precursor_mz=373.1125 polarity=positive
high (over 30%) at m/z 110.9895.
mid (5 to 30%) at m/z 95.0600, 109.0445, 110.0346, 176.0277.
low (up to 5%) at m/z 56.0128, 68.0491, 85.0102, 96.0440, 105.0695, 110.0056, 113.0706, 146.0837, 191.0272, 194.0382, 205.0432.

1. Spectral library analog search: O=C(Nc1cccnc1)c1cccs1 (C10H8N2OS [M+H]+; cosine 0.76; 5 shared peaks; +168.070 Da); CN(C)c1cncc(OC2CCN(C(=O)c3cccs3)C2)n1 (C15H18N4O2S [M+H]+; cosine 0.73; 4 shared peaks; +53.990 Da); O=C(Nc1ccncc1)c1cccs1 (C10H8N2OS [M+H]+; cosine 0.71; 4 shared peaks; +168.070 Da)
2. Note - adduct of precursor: [M+H]+
3. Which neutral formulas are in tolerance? C18H17FN4O2S (-1.1 ppm), C9H19F2N8O2PS (-1.4 ppm), C12H20Cl2F2N6O (+2.3 ppm), C15H18F2N4O3S (-4.2 ppm), C13H12F4N8O (-4.8 ppm); 68 CHNOPSFCl formulas within 5 ppm
4. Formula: C18H17FN4O2S
5. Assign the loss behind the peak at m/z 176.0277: C10H12FNO2
6. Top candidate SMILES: O=C(NCc1cccc(F)c1)N1CCC(c2noc(-c3cccs3)n2)C1
7. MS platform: Orbitrap ID-X
8. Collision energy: NCE 60%
